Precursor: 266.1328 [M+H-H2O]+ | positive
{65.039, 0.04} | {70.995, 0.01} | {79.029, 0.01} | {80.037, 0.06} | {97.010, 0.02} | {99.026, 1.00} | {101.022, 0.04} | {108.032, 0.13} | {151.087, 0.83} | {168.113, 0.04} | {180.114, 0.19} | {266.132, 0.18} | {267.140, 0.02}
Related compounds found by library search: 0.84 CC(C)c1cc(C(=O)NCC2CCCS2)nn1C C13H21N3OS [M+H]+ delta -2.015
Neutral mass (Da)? 283.1354
Candidate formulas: C13H21N3O2S (+2.3 ppm), C11H23FNO4P (+4.3 ppm), C15H22ClNO2 (+7.7 ppm), C15H19F2NO2 (-8.1 ppm), C14H22NO3P (+8.3 ppm); 19 CHNOPSFCl formulas within 10 ppm
Formula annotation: C13H21N3O2S
Note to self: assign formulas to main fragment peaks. 180.114 C9H14N3O+, 168.113 C8H14N3O+, 151.087 C8H11N2O+, 108.032 C5H4N2O+, 99.026 C5H7S+, 80.037 C4H4N2+, 65.039 C5H5+
Functional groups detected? amide, alcohol, thioether, pyrazole
Tentative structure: CC(C)Cc1cc(C(=O)NCC2(O)CCSC2)[nH]n1
So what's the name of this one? N-[(3-hydroxythiolan-3-yl)methyl]-3-(2-methylpropyl)-1H-pyrazole-5-carboxamide
MS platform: Bruker timsTOF Pro 2
CE: 20/40/60 eV combined
Collision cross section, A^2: 166.8
